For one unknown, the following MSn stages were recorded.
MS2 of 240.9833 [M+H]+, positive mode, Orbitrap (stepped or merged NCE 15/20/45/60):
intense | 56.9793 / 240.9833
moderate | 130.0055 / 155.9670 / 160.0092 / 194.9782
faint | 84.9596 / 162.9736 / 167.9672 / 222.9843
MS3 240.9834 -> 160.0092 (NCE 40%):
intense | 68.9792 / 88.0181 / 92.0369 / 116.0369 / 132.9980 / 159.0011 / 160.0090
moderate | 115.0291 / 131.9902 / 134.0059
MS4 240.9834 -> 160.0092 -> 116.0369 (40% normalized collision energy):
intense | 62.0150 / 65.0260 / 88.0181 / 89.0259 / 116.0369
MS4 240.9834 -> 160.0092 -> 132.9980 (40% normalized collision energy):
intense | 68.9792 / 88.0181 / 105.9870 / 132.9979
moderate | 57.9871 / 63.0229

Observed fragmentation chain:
C9H6ClN2O2S+ -(CH2ClO2)-> C8H4N2S+ -(CS)-> C7H4N2+
C9H6ClN2O2S+ -(CH2ClO2)-> C8H4N2S+ -(CHN)-> C7H3NS+
formula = C9H5ClN2O2S
smiles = O=C(O)c1csc(-c2ncccc2Cl)n1
